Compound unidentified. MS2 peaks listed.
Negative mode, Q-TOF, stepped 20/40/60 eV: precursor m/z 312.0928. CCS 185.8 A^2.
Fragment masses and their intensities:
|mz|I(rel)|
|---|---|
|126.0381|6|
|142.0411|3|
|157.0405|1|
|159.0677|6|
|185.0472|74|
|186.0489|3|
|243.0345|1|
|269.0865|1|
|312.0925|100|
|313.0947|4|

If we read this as [M-H]-, the neutral should be 312.0928 + 1.0073 = 313.1001 Da.
Searched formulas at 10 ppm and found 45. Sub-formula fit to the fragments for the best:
C15H21ClNO2P +0.7 ppm, 96%
C15H15N5OS +1.1 ppm, 96%
C12H13F2N5O3 +4.6 ppm, 96%
C14H19NO5S +5.4 ppm, 96%
C15H12FN5O2 +8.2 ppm, 96%
The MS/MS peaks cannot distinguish C15H15N5OS from C12H13F2N5O3. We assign C15H15N5OS (+1.1 ppm error, RDBE 11).
Consistent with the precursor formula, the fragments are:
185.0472 C9H5N4O-, loss of C6H9NS
159.0677 C8H7N4-, loss of C7H7NOS
126.0381 C6H8NS-, loss of C9H6N4O
Identity: 2-(propan-2-yl)-N-[3-(4H-1,2,4-triazol-3-yl)phenyl]-1,3-thiazole-4-carboxamide, C15H15N5OS, structure n1c[nH]c(-c2cccc(NC(=O)c3csc(C(C)C)n3)c2)n1.
